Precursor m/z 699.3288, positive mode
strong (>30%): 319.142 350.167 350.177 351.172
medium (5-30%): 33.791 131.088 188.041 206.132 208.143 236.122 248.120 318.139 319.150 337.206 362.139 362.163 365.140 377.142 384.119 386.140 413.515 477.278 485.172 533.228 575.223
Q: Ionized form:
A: [2M+H]+
Q: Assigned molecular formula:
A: C18H21F2N3O2
Q: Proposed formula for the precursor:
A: C36H43F4N6O4+
Q: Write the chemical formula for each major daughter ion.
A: 350.167 C18H22F2N3O2+; 206.132 C13H17FN+
Q: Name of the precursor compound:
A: 4-[(3R,4S)-1-(2,4-difluoro-5-methylbenzoyl)-4-(methoxymethyl)pyrrolidin-3-yl]-1-methyl-1H-pyrazole
Q: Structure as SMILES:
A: COCC1CN(C(=O)c2cc(C)c(F)cc2F)CC1c1cnn(C)c1
Q: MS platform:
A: Bruker timsTOF Pro 2
Q: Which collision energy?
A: 40 eV
Q: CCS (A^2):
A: 262.1
